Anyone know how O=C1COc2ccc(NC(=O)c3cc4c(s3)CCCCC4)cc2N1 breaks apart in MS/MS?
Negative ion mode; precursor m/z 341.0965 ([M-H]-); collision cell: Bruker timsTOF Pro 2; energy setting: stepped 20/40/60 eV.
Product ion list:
133.0413 2 C7H5N2O-
147.0197 3 C7H3N2O2-
151.0589 44 C9H11S-
159.0202 3 C8H3N2O2-
161.0359 30 C8H5N2O2-
189.0307 67 C9H5N2O3-
298.0914 5 C17H16NO2S-
299.0877 23 C16H15N2O2S-
341.0971 100 C18H17N2O3S-
